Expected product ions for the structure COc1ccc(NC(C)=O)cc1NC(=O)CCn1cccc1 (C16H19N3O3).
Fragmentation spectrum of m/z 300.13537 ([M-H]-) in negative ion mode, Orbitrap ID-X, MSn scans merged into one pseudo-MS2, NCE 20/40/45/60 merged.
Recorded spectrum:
41.99837:9 "CNO-" | 66.03445:16 "C4H4N-" | 94.02986:37 | 121.04079:48
122.04848:13 | 148.02778:37 | 149.03551:23 | 159.01993:3
164.05879:84 "C8H8N2O2-" | 175.01467:3 | 191.04594:100 "C9H7N2O3-" | 201.06597:3 "C11H9N2O2-"
203.04594:17 "C10H7N2O3-" | 226.09845:8 "C13H12N3O-" | 285.11089:5 "C15H15N3O3-" | 300.13441:62 "C16H18N3O3-"
